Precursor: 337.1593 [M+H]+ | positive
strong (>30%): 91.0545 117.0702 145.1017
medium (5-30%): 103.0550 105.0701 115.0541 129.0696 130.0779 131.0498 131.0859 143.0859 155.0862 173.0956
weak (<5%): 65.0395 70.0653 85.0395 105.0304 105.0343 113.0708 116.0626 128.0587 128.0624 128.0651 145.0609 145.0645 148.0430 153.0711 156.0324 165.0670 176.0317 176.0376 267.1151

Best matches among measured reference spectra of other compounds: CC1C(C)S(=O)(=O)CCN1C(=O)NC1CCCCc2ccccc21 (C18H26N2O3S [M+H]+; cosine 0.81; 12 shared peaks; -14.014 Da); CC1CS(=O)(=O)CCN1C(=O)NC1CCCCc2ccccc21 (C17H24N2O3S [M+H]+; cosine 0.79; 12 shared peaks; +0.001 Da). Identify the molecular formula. C17H24N2O3S. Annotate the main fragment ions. 145.1017 C11H13+, 117.0702 C9H9+, 91.0545 C7H7+. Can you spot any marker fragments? 91.0545 = benzyl/tropylium. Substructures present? amide; sulfonamide; benzene ring; pyrrolidine. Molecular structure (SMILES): CS(=O)(=O)NC1CCN(C(=O)C2(CCc3ccccc3)CC2)C1. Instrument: Bruker timsTOF Pro 2. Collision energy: 40 eV. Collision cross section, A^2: 173.4.
